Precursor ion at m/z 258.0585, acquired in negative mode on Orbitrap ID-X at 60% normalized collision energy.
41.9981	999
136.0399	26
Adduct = [M-H]-
Formula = C11H11F2NO4
Groups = carboxylic acid; amide; benzene ring
Smiles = O=C(O)CCNC(=O)c1cccc(OC(F)F)c1
